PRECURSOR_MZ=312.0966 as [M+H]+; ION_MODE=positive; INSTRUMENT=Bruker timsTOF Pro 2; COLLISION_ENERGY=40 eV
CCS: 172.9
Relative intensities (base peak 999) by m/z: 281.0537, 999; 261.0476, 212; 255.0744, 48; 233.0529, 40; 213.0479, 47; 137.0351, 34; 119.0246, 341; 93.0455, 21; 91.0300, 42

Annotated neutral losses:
CH5N (methylamine) to 281.0537
Give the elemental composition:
C14H12F3N3O2
2D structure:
CNC(=O)Nc1ccc(Oc2ccc(C(F)(F)F)cc2)nc1
